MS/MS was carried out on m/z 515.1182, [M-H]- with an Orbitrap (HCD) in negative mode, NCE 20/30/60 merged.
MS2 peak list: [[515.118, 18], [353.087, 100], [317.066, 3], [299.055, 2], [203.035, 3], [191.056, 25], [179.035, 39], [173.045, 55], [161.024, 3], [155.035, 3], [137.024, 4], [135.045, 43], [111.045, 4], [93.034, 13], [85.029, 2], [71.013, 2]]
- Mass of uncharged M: 516.1268
- Which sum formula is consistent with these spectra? C25H24O12
- Report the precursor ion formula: C25H23O12-
- Which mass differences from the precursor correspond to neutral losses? C9H6O3 (a caffeoyl unit) to 353.087
- Chemical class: Alcohols and polyols
- NPClassifier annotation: Shikimates and Phenylpropanoids; Phenylpropanoids (C6-C3); Cinnamic acids and derivatives
- Annotation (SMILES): O=C(C=Cc1ccc(O)c(O)c1)OC1CC(O)(C(=O)O)CC(O)C1OC(=O)C=Cc1ccc(O)c(O)c1
